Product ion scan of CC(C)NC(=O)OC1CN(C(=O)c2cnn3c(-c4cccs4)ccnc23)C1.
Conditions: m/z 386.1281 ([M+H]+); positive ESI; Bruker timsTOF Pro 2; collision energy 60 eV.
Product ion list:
>30%	200.0287, 228.0237
5-30%	121.0114, 129.0454, 146.0067, 156.0568, 173.0178, 227.0395
<5%	109.0113, 159.0019, 161.0175, 167.0481
